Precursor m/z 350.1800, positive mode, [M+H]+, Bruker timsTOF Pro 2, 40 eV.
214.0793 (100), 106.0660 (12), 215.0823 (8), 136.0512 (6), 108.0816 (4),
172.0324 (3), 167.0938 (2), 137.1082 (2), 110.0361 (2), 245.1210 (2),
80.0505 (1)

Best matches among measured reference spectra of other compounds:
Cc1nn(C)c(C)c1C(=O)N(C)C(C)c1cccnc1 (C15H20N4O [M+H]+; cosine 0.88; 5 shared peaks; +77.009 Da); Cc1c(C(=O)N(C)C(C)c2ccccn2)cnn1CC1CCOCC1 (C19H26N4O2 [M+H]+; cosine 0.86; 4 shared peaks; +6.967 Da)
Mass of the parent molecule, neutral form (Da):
349.1714
What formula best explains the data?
C17H21F2N5O
Note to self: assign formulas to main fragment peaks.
214.0793 C9H10F2N3O+; 172.0324 C6H4F2N3O+; 136.0512 C6H6N3O+
Detected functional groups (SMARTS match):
amide; pyridine; pyrazole
Canonical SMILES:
CC1CC(C(F)F)n2ncc(C(=O)N(C)C(C)c3cccnc3)c2N1
